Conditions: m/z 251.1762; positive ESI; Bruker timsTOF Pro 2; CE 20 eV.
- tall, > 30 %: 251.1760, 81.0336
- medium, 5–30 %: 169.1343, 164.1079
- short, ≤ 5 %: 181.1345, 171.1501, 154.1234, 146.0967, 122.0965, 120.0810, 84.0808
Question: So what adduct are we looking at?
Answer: [M+H]+
Question: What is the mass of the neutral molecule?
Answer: 250.1681
Question: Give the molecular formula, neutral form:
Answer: C14H22N2O2
Question: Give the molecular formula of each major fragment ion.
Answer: 169.1343 C9H17N2O+; 164.1079 C10H14NO+; 81.0336 C5H5O+
Question: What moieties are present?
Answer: amide; tertiary amine; piperidine; furan
Question: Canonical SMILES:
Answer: C1CC(NC(=O)C(C)C)CN(Cc2ccco2)C1
